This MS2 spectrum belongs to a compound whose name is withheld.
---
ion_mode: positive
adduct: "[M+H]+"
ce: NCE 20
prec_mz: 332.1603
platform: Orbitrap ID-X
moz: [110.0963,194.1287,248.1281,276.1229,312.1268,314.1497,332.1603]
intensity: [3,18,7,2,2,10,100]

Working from [M+H]+: M = 332.1603 - 1.0073 = 331.1530 Da.
Tolerance 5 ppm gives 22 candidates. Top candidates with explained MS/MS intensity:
C15H23F2N3OS +0.1 ppm, 95%
C17H21N3O4 -0.6 ppm, 95%
C9H23ClFN7O3 -1.4 ppm, 71%
C12H22ClN7O2 +2.0 ppm, 67%
C10H21N9O2S -2.6 ppm, 95%
Tied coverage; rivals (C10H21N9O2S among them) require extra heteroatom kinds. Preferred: C17H21N3O4, -0.6 ppm, RDBE 9.
MS2 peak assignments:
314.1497 C17H20N3O3+, loss of water (H2O)
248.1281 C14H18NO3+, loss of C3H4N2O
194.1287 C10H16N3O+, loss of C7H6O3
110.0963 C7H12N+, loss of C10H10N2O4
Pieces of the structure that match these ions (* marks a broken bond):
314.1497 *C(=O)c1cccc(OCCN2CCCC(c3nc(C)no3)C2)c1
248.1281 *C1CCCN(CCOc2cccc(C(=O)O)c2)C1
194.1287 *CCN1CCCC(c2nc(C)no2)C1
110.0963 *CCN1CCCC(*)C1
Identified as Cc1noc(C2CCCN(CCOc3cccc(C(=O)O)c3)C2)n1 (molecular formula C17H21N3O4).
